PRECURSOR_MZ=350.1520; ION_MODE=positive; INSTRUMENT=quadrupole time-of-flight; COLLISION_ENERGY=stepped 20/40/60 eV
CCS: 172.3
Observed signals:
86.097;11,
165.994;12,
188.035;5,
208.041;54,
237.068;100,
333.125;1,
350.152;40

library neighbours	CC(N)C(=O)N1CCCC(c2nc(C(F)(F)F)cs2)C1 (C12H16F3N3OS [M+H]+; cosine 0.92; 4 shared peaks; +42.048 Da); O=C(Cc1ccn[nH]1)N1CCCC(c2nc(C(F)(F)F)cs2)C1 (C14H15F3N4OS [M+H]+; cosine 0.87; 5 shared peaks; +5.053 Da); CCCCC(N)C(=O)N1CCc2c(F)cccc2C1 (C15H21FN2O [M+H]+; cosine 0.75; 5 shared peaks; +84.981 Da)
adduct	[M+H]+
formula	C15H22F3N3OS
precursor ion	C15H23F3N3OS+
smiles	CC(C)CC(N)C(=O)N1CCCC(c2nc(C(F)(F)F)cs2)C1
